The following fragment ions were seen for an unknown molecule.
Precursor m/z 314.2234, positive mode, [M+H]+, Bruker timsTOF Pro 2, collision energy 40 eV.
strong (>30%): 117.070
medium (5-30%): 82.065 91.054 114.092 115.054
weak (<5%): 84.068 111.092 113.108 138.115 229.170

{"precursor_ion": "C19H28N3O+", "fragments": "117.070 C9H9+, 115.054 C9H7+, 114.092 C6H12NO+, 91.054 C7H7+, 82.065 C5H8N+", "diagnostic_ions": "91.054 = benzyl/tropylium", "formula": "C19H27N3O", "groups": "amide; tertiary amine; benzene ring; piperazine", "smiles": "CC(C(=O)NC1CC1)N1CCN(CC=Cc2ccccc2)CC1"}
